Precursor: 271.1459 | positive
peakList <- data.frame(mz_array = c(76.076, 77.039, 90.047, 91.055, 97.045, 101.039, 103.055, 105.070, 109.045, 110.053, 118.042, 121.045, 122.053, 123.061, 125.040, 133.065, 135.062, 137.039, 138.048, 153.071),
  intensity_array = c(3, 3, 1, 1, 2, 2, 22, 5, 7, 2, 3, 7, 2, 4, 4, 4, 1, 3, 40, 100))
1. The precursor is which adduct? [M+H]+
2. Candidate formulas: C14H23O3P (+0.5 ppm), C10H20F2N2O4 (-1.8 ppm), C13H19FN2O3 (+2.4 ppm), C13H22N2O2S (-5.8 ppm), C13H19F5 (-7.7 ppm); 20 CHNOPSFCl formulas within 10 ppm
3. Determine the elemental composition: C13H19FN2O3
4. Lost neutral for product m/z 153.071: C4H10N2O2
5. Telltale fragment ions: 109.045 = fluorobenzyl, 77.039 = phenyl
6. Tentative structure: OC(C)CNC(=O)NC(C)c1ccc(OC)c(F)c1
7. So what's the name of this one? 1-[1-(3-fluoro-4-methoxyphenyl)ethyl]-3-[(2R)-2-hydroxypropyl]urea
8. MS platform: Bruker timsTOF Pro 2
9. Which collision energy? 40 eV
10. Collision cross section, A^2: 160.9
